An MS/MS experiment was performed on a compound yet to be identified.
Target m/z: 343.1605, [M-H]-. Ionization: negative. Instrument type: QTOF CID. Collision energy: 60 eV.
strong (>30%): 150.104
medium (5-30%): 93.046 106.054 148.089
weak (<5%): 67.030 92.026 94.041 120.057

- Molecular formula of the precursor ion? C18H23N4OS-
- Fragment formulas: 150.104 C8H12N3-; 148.089 C8H10N3-; 120.057 C6H6N3-; 106.054 C6H6N2-; 93.046 C5H5N2-; 92.026 C4H2N3-; 67.030 C3H3N2-
- Which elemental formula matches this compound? C18H24N4OS
- Any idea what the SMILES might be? CSc1ccc(C(C)NC(=O)N2CCCCC2c2ncc[nH]2)cc1
